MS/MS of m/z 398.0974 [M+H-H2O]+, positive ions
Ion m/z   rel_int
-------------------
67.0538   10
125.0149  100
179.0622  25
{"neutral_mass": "415.1009", "formula": "C22H22ClNO3S", "fragments": "179.0622 C11H12Cl+; 125.0149 C7H6Cl+; 67.0538 C5H7+", "smiles": "O=C(NCC(O)(c1ccsc1)c1ccco1)C1(c2ccc(Cl)cc2)CCCC1", "instrument": "Orbitrap ID-X", "collision_energy": "60% (normalized)"}
